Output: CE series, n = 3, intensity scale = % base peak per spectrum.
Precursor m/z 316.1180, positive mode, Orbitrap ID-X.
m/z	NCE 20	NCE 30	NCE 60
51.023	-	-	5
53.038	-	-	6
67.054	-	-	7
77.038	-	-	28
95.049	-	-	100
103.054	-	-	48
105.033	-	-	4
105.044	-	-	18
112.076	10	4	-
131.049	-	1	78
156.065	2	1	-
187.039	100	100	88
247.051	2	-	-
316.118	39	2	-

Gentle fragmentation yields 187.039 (C11H7O3+) as the main ion, while stronger fragmentation makes 95.049 (C6H7O+) the main ion.
{"adduct": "[M+H]+", "formula": "C17H17NO5", "smiles": "O=C(O)C1CCN(C(=O)c2ccc(Oc3ccccc3)o2)CC1"}
